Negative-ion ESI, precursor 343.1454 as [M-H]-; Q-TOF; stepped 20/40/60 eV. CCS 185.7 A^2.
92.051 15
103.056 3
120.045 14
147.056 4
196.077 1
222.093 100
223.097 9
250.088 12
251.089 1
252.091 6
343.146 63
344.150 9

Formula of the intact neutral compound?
C22H20N2O2
Identify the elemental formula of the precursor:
C22H19N2O2-
SMILES:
O=C(NC(Cc1ccccc1)C(=O)Nc1ccccc1)c1ccccc1
Known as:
N,3-diphenyl-2-(phenylformamido)propanamide
